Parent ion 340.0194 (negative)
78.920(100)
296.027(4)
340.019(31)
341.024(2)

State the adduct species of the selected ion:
[M-H]-
Elemental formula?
C14H16BrNO4
Observed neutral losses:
CO2 (carbon dioxide) to 296.027
Give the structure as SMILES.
Cc1c(NC(=O)CC2CCCO2)cc(Br)cc1C(=O)O
Which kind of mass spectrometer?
Bruker timsTOF Pro 2
CE:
20 eV
CCS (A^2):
174.7
